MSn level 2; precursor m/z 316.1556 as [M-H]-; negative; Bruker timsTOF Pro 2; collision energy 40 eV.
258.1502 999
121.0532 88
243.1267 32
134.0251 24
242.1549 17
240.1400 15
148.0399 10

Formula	C18H23NO4
Rdbe	8
Smiles	Cc1cc(OCC(=O)O)ccc1NC(=O)CC1CC2CCC1C2
Name	2-[4-(2-{bicyclo[2.2.1]heptan-2-yl}acetamido)-3-methylphenoxy]acetic acid
